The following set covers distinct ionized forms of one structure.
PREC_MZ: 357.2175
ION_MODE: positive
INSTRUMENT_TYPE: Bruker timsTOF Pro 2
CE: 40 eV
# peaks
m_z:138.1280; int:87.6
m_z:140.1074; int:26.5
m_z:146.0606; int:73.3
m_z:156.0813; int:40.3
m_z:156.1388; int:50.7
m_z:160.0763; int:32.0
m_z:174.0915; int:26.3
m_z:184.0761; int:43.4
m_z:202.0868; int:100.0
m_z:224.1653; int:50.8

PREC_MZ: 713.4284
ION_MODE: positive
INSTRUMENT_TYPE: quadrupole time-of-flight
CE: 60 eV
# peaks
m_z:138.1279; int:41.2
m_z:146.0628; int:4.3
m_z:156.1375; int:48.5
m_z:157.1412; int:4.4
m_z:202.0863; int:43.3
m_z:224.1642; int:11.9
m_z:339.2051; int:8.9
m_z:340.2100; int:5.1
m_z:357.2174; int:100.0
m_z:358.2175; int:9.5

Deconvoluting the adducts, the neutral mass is 356.2102 from 357.2175 as [M+H]+, 356.2106 from 713.4284 as [2M+H]+.
Q: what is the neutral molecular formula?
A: C21H28N2O3
Q: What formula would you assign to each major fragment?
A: from the [M+H]+ precursor, 224.1653 C13H22NO2+, 202.0868 C12H12NO2+, 156.1388 C9H18NO+, 146.0606 C9H8NO+, 138.1280 C9H16N+
Q: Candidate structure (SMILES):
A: N1C(=O)Cc2cc(CCCC(=O)N3CC(C)(C)OC4CCCC43)ccc21
Q: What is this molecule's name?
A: 5-{4-[(4aR,7aR)-2,2-dimethyl-octahydrocyclopenta[b][1,4]oxazin-4-yl]-4-oxobutyl}-2,3-dihydro-1H-indol-2-one
